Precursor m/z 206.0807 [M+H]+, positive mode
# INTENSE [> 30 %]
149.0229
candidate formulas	C9H13F2NS (-1.2 ppm), C6H12ClN5O (+1.9 ppm), C11H11NO3 (-2.3 ppm); 5 CHNOPSFCl formulas within 5 ppm
formula	C11H11NO3
fragments	149.0229 C8H5O3+
smiles	O=C(O)c1cccc(C(=O)NC2CC2)c1
instrument	Orbitrap ID-X
collision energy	NCE 20
